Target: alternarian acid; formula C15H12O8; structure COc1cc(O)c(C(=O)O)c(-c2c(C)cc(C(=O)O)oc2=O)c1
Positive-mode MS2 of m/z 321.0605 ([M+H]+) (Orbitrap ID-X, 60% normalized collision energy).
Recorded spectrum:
115.0542:270 160.0519:379 170.0363:384 175.0755:280 185.0597:221 201.0546:327 203.0703:999 231.0653:495
